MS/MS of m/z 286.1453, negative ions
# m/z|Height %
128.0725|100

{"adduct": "[M-H]-", "candidate_formulas": "C17H21NO3 (+1.5 ppm), C14H22FNO4 (-2.5 ppm), C10H18FN7O2 (+6.9 ppm); 15 CHNOPSFCl formulas within 10 ppm", "formula": "C17H21NO3", "rdbe": "8", "smiles": "O=C(O)C1CCCN(C(=O)Cc2ccc3c(c2)CCC3)C1", "instrument": "Bruker timsTOF Pro 2", "collision_energy": "60 eV", "ccs": "182.6"}
